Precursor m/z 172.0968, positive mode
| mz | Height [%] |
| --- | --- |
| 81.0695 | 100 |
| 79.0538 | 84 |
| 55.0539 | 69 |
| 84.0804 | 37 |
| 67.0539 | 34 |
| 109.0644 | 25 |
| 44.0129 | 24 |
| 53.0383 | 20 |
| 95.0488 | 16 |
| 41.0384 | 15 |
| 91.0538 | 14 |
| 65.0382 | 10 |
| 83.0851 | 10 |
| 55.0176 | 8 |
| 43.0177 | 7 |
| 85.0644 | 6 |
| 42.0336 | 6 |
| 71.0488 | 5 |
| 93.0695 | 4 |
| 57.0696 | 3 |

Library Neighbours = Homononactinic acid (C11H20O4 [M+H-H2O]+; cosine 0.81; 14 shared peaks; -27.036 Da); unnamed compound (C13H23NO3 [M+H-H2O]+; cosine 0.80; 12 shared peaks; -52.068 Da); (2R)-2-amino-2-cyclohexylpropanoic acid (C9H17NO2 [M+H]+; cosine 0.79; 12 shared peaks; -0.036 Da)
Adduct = [M+H]+
Formula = C8H13NO3
Smiles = CC1(CCC(=O)O)CCC(=O)N1
Name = 3-(2-methyl-5-oxopyrrolidin-2-yl)propanoic acid
Instrument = Orbitrap ID-X
Collision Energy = 60% (normalized)
